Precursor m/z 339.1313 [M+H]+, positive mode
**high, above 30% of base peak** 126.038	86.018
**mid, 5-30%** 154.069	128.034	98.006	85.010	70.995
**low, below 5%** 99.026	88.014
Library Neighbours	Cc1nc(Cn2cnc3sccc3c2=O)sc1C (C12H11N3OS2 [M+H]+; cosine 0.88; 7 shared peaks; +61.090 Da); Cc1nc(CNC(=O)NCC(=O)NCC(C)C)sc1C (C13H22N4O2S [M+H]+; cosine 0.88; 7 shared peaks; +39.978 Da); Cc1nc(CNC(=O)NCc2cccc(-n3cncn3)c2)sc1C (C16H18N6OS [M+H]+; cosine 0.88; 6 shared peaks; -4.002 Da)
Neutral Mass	338.1235
Candidate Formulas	C9H19ClF4N6O (-1.4 ppm), C15H22N4OS2 (+1.5 ppm), C9H16F2N8O4 (-6.6 ppm), C15H19FN4O2S (+8.1 ppm), C19H24ClFS (-9.2 ppm); 69 CHNOPSFCl formulas within 10 ppm
Formula	C15H22N4OS2
Smiles	Cc1nc(CNC(=O)NCc2csc(C(C)(C)C)n2)sc1C
Name	1-[(2-tert-butyl-1,3-thiazol-4-yl)methyl]-3-[(4,5-dimethyl-1,3-thiazol-2-yl)methyl]urea
Instrument	Bruker timsTOF Pro 2
Collision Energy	60 eV
Ccs	181.1
